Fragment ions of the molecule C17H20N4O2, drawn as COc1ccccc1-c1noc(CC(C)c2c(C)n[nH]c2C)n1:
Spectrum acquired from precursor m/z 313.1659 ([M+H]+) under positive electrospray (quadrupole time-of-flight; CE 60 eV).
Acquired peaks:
80.050	6	C5H6N+
81.058	3
82.065	9
95.061	3	C5H7N2+
97.076	5	C5H9N2+
108.069	5	C6H8N2+
123.092	100	C7H11N2+
134.048	2	C7H6N2O+
CCS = 171.1
